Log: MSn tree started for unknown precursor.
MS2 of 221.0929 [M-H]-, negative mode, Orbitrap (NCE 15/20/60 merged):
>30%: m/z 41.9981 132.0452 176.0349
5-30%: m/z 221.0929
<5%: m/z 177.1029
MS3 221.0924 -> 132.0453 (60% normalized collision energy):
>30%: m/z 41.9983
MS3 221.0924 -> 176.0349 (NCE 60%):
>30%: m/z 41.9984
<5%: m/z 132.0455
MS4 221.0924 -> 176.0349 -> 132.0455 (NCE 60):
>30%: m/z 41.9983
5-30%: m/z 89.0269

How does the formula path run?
C11H13N2O3- -(C3H7NO2)-> C8H6NO-
C11H13N2O3- -(C2H7N)-> C9H6NO3- -(CO2)-> C8H6NO-
FORMULA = C11H14N2O3
SMILES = Cc1ccc(NC(=O)N(C)C)c(C(=O)O)c1
